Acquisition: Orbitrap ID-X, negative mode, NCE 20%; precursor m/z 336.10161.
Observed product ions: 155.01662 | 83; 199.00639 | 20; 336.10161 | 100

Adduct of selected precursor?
[M-H]-
Exact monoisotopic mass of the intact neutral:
337.1096
Candidate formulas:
C18H15F4NO (-0.3 ppm), C16H20FN3S2 (+1.8 ppm), C15H19N3O4S (-2.2 ppm), C17H20ClNO4 (+2.4 ppm), C15H22ClF2NOS (+3.0 ppm); 36 CHNOPSFCl formulas within 5 ppm
What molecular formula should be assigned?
C15H19N3O4S
Peak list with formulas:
199.00639 C8H7O4S-, 155.01662 C7H7O2S-
Calculate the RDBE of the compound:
8
2D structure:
Cc1ccc(S(=O)(=O)Nc2cc(C(C)(C)C)[nH]n2)cc1C(=O)O
